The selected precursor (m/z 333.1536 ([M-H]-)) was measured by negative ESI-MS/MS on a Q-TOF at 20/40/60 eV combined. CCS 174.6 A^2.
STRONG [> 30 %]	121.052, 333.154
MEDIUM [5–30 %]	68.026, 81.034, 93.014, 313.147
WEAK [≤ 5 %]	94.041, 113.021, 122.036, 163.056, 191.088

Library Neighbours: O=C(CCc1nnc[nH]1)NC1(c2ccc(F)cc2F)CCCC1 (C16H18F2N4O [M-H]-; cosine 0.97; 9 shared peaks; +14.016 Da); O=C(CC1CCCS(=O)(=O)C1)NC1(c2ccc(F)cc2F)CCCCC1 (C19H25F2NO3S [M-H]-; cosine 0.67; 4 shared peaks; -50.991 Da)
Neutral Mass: 334.1605
Formula: C17H20F2N4O
Fragments: 313.147 C17H18FN4O-; 121.052 C5H5N4-; 93.014 C6H2F-; 68.026 C2H2N3-
Groups: amide, benzene ring, aryl fluoride
Smiles: O=C(CCc1nnc[nH]1)NC1(c2ccc(F)cc2F)CCCCC1
